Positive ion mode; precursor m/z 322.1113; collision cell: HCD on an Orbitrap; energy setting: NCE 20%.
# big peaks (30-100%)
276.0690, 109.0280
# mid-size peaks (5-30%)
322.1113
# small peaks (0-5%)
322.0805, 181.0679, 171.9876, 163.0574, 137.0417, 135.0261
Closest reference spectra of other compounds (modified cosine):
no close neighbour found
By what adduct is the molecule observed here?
[M+H]+
Which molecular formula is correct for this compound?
C16H19NO4S
What's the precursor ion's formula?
C16H20NO4S+
Which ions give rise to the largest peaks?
276.0690 C14H14NO3S+, 181.0679 C10H13OS+, 109.0280 C6H5O2+
What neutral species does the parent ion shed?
C2H6O (ethanol) to 276.0690
Canonical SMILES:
CCOC(=O)c1c(NC(=O)c2ccoc2C)sc(C)c1CC
